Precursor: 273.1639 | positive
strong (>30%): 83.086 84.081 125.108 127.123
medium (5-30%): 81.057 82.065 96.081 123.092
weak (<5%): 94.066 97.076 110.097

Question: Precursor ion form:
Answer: [M+H]+
Question: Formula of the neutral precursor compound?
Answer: C13H24N2O2S
Question: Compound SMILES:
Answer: O=S(=O)(C1CCCCC1)N1CCN2CCCC2C1
Question: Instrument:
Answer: Bruker timsTOF Pro 2
Question: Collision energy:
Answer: 40 eV
Question: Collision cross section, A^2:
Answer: 161.5
